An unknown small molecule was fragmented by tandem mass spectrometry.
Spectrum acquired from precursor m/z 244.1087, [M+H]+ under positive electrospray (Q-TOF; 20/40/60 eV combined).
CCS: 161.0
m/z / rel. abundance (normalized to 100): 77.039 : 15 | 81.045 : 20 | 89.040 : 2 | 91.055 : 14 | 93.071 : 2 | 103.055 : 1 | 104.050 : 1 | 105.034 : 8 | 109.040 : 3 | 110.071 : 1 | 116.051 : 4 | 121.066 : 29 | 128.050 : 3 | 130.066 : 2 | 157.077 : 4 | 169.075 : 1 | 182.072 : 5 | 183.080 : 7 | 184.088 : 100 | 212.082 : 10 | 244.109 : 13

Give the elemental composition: C13H13N3O2
Putative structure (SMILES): n1ccnc(NC(=O)C(OC)c2ccccc2)c1
